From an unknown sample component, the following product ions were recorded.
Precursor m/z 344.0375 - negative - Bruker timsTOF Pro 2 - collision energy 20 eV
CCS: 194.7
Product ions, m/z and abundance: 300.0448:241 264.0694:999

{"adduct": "[M-H]-", "formula": "C14H16ClNO5S", "smiles": "O=C(O)c1ccc(S(=O)(=O)NC2CCOC2C2CC2)cc1Cl"}
